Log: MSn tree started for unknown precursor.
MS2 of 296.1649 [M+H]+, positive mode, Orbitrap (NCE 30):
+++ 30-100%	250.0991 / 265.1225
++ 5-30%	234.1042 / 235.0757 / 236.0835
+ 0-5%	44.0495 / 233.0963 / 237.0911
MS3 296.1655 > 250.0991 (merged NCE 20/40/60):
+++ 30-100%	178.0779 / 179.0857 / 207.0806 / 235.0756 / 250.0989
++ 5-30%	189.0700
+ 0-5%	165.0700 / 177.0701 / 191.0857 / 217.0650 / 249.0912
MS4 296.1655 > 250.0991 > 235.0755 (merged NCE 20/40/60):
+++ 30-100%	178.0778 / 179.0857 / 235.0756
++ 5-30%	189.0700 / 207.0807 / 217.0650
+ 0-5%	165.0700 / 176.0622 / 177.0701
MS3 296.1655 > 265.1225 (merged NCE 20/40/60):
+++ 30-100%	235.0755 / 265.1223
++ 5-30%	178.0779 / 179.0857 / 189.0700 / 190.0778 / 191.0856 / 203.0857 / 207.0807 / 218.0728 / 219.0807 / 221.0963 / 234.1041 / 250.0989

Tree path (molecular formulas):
C19H22NO2+ -(C2H8N)-> C17H14O2+ -(CH3)-> C16H11O2+
C19H22NO2+ -(CH5N)-> C18H17O2+
{"formula": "C19H21NO2", "name": "Nuciferine", "smiles": "COc1cc2c3c(c1OC)-c1ccccc1CC3N(C)CC2", "reported_from": "Nelumbo nucifera, Colubrina faralaotra, Liriodendron tulipifera and 4 more"}
